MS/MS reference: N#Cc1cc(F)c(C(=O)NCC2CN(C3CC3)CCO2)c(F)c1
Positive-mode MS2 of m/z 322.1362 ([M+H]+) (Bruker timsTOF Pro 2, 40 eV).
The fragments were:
strong (>30%): 140.1077 [C8H14NO+] 166.0106 [C8H2F2NO+]
medium (5-30%): 70.0657 [C4H8N+] 77.0383 [C6H5+] 79.0542 [C6H7+] 84.0811 [C5H10N+] 94.0654 [C6H8N+] 95.0730 [C6H9N+] 96.0810 [C6H10N+] 98.0602 [C5H8NO+] 112.1122 [C7H14N+] 114.0921 [C6H12NO+] 138.0919 [C8H12NO+]
weak (<5%): 80.0497 [C5H6N+] 81.0570 [C5H7N+] 82.0649 [C5H8N+] 107.0733 [C7H9N+] 112.0758 [C6H10NO+] 122.0963 [C8H12N+] 126.0921 [C7H12NO+]
Collision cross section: 178.8
